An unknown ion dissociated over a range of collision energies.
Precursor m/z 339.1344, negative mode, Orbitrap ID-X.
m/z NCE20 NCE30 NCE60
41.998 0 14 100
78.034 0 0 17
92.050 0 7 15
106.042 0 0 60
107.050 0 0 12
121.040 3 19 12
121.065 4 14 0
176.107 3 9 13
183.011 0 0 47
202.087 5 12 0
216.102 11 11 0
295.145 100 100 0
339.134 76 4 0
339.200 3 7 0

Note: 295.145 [C18H19N2O2-] is the top peak at low CE, replaced by 41.998 [CNO-] once the energy is high.
adduct	[M-H]-
formula	C19H20N2O4
smiles	COc1cccc(CC2CCCN2C(=O)c2cncc(C(=O)O)c2)c1
